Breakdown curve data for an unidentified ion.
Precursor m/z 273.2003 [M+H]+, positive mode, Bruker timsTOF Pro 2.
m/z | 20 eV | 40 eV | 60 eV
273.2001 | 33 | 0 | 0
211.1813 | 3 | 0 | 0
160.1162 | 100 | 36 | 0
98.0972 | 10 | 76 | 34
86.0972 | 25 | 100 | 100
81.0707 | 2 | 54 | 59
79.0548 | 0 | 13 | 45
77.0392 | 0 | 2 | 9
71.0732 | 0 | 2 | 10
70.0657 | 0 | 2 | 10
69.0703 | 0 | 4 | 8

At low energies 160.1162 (C8H18NS+) dominates the spectrum; 86.0972 (C5H12N+) does so at high energies.
Fragments: 160.1162 C8H18NS+; 98.0972 C6H12N+; 86.0972 C5H12N+; 81.0707 C6H9+; 79.0548 C6H7+; 70.0657 C4H8N+
Formula: C14H28N2OS
Smiles: CCSC1CCCCN(C(=O)C(N)C(C)(C)C)C1
Name: (2S)-2-amino-1-[3-(ethylsulfanyl)azepan-1-yl]-3,3-dimethylbutan-1-one
